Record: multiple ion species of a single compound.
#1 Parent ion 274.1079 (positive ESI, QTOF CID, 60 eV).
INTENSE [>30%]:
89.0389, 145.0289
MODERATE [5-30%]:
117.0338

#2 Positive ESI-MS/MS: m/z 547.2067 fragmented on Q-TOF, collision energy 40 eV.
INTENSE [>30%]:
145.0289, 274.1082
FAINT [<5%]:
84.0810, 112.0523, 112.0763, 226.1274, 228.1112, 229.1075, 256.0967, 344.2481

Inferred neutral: 273.1006 from 274.1079 as [M+H]+, 273.0997 from 547.2067 as [2M+H]+
FORMULA	C15H15NO4
FRAGMENTS	from the [M+H]+ precursor, 145.0289 C9H5O2+, 117.0338 C8H5O+, 89.0389 C7H5+
SMILES	O=C(O)C1CCN(C(=O)c2coc3ccccc23)CC1
NAME	1-(1-benzofuran-3-carbonyl)piperidine-4-carboxylic acid
